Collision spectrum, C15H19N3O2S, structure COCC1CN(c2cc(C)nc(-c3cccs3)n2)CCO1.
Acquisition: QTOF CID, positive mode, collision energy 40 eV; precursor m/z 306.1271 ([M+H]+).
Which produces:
109.077:5 110.006:7 124.077:5 134.006:4 175.033:23 177.048:9 190.057:4 191.051:3 191.064:9 203.064:3 204.060:37 216.059:5 218.075:67 220.073:5 230.075:17 232.088:11 244.091:5 260.085:7 274.102:6 306.128:100
Ion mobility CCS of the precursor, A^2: 172.5
